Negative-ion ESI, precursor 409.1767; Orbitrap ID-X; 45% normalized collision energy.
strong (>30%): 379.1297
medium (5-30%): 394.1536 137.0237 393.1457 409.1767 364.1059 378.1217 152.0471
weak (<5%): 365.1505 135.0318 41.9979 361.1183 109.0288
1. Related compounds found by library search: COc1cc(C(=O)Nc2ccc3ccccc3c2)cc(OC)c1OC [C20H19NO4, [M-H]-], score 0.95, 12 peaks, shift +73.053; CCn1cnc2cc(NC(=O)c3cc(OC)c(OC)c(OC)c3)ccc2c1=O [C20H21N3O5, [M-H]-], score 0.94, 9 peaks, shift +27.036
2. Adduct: [M-H]-
3. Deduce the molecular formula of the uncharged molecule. C23H26N2O5
4. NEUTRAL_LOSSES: CH3 (a methyl radical) to 394.1536
5. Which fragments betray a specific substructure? 41.9979 = cyanate
6. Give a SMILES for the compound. c1(OC)c(OC)cc(C(=O)Nc2ccc3c(c2)N(C(=O)C2CC2)CCC3)cc1OC
